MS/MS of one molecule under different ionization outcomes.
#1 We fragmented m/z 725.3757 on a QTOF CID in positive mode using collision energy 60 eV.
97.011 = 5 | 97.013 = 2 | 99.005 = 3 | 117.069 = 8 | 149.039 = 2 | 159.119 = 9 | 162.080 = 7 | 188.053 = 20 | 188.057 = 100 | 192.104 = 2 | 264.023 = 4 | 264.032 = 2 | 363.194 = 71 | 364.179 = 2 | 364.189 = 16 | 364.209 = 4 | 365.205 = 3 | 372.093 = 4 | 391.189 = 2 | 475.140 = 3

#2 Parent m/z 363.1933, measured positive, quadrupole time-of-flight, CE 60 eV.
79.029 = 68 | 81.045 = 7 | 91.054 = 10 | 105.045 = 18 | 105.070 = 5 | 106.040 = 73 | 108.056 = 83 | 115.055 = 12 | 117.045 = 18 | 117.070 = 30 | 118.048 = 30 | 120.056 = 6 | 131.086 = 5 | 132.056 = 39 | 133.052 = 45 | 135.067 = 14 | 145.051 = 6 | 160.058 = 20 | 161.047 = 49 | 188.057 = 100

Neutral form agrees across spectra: 362.1842 from 725.3757 as [2M+H]+, 362.1860 from 363.1933 as [M+H]+.
FORMULA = C20H22N6O
FRAGMENTS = from the [2M+H]+ precursor, 363.194 C20H23N6O+, 188.057 C8H6N5O+, 162.080 C7H8N5+, 117.069 C9H9+
SMILES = O=C(NCC1CCc2ccccc2CC1)Nc1cnn(-c2ncccn2)c1
